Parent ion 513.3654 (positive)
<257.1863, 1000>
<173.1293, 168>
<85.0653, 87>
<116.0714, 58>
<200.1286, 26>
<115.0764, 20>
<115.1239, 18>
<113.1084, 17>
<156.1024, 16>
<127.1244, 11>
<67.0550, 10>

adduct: [2M+H]+
formula: C13H24N2O3
precursor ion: C26H49N4O6+
groups: amide; secondary amine; piperazine
smiles: CC1CN(C(=O)COCC2CCCO2)CC(C)N1
name: 1-(3,5-dimethylpiperazin-1-yl)-2-[(oxolan-2-yl)methoxy]ethan-1-one
instrument: Bruker timsTOF Pro 2
collision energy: stepped 20/40/60 eV
ccs: 229.4
